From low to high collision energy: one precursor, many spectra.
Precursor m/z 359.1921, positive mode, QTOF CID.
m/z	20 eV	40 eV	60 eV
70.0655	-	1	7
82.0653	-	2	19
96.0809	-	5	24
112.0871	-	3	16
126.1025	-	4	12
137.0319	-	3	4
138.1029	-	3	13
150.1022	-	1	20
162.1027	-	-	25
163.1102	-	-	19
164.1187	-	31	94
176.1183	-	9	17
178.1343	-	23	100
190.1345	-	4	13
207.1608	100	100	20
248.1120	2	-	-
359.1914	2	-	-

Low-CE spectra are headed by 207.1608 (C11H19N4+); high-CE spectra are headed by 178.1343 (C10H16N3+).
1. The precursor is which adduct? [M+H]+
2. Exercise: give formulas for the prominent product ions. 207.1608 C11H19N4+, 190.1345 C11H16N3+, 178.1343 C10H16N3+, 176.1183 C10H14N3+, 164.1187 C9H14N3+, 162.1027 C9H12N3+, 150.1022 C8H12N3+, 138.1029 C7H12N3+
3. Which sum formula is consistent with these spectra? C14H21F3N8
4. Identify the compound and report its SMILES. CC(C)c1nc(C2CCCCN2Cc2nnnn2CC(F)(F)F)n[nH]1
